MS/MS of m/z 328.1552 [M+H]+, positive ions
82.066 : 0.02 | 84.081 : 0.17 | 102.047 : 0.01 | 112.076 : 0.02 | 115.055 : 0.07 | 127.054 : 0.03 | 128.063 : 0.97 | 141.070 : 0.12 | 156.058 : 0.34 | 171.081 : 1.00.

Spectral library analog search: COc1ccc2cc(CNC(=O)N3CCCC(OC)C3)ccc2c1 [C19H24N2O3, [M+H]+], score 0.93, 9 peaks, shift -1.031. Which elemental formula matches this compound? C19H21NO4. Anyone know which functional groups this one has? carboxylic acid; amide; methoxy; benzene ring; pyrrolidine. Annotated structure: COc1ccc2cccc(CC(=O)N3CCC(C)(C(=O)O)C3)c2c1. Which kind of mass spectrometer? Bruker timsTOF Pro 2. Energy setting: 60 eV. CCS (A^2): 175.4.
